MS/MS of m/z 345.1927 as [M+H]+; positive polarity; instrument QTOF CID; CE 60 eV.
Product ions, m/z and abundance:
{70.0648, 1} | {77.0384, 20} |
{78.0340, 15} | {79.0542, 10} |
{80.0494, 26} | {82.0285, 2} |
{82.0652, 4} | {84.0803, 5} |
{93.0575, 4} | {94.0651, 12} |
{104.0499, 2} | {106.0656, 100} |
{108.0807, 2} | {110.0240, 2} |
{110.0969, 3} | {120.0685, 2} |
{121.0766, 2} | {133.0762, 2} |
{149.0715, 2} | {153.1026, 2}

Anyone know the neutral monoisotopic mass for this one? 344.1848. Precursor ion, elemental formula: C18H25N4O3+. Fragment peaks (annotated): 106.0656 C7H8N+; 94.0651 C6H8N+; 93.0575 C6H7N+; 84.0803 C5H10N+; 80.0494 C5H6N+; 79.0542 C6H7+; 78.0340 C5H4N+; 77.0384 C6H5+. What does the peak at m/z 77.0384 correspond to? C6H5+. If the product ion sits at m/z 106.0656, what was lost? C11H17N3O3. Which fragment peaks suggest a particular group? 84.0803 = tetrahydropyridinium (piperidine type). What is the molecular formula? C18H24N4O3. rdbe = 9. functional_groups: amide, methoxy, tertiary amine, pyridine, piperidine. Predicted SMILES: COCc1nocc1C(=O)NC1CCN(C(C)c2ccncc2)CC1.
